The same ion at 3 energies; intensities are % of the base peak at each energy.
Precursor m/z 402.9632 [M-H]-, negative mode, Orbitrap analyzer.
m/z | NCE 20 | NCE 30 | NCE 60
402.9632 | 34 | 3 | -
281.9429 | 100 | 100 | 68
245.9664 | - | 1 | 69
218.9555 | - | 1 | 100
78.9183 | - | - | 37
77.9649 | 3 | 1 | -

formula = C13H14BrClN4O2S
smiles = CCCNS(=O)(=O)Nc1ncnc(Cl)c1-c1ccc(Br)cc1
